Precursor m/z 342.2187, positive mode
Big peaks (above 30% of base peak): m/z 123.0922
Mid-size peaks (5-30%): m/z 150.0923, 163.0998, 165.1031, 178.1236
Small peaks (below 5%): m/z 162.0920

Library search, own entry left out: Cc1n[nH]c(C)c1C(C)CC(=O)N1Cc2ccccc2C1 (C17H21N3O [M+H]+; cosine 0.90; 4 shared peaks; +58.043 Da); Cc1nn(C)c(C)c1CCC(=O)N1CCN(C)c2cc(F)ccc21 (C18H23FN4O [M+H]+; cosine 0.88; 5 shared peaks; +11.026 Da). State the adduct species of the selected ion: [M+H]+. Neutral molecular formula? C20H27N3O2. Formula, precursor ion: C20H28N3O2+. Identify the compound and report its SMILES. COc1ccc(C)c2c1N(C(=O)CCc1c(C)nn(C)c1C)CCC2. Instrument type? Bruker timsTOF Pro 2. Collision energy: 40 eV. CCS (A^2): 184.9.
